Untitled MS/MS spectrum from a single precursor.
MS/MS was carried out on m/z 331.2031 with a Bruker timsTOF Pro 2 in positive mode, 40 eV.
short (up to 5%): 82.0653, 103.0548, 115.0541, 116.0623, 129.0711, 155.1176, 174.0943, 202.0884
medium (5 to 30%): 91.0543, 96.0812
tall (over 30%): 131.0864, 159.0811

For [M+H]+ the neutral molecule weighs 331.2031 - 1.0073 = 330.1958.
27 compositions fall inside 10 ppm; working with C19H26N2O3 (+4.5 ppm; RDBE 8).
Diagnostic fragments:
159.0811 C11H11O+, loss of C8H16N2O2
131.0864 C10H11+, loss of C9H16N2O3
116.0623 C9H8+, loss of C10H19N2O3
96.0812 C6H10N+, loss of C13H17NO3
91.0543 C7H7+, loss of C12H20N2O3; benzyl/tropylium
Annotation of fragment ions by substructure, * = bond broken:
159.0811 *C(=O)c1ccc(C)c2c1CCC2
131.0864 *c1ccc(C)c2c1CCC2
116.0623 *c1ccc(*)c2c1CCC2
Best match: N1(C(=O)c2ccc(C)c3c2CCC3)CCCC(O)(CC(=O)NC)C1 [C19H26N2O3]
